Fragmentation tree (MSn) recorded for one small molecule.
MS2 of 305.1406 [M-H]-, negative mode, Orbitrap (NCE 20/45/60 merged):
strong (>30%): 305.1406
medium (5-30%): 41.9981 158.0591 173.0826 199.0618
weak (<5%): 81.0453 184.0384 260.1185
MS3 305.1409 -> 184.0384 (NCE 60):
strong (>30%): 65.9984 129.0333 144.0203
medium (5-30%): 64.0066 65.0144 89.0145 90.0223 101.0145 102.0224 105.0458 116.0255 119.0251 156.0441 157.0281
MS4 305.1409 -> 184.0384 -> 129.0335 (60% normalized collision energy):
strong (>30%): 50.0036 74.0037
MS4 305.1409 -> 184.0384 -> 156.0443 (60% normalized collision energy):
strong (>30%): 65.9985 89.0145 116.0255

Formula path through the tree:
C18H17N4O- -(C9H13)-> C9H4N4O- -(C2HNO)-> C7H3N3-
C18H17N4O- -(C9H13)-> C9H4N4O- -(CO)-> C8H4N4-
FORMULA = C18H18N4O
SMILES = Cc1ccc(C)c(C(=O)Nc2ccc(-n3ccnc3C)nc2)c1
